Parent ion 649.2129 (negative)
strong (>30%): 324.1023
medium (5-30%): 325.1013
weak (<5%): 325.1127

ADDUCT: [2M-H]-
FORMULA: C14H19N3O4S
INSTRUMENT: Bruker timsTOF Pro 2
COLLISION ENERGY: 20 eV
CCS: 232.0
